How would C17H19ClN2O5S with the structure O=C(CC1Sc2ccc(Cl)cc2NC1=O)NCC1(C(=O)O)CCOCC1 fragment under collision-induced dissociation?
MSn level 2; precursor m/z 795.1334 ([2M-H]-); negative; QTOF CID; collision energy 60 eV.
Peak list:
96.0092 13 C4H2NO2-
157.9838 100 C6H5ClNS-
158.0828 4 C7H12NO3-
238.0722 18 C11H12NO5-
CCS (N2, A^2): 255.8
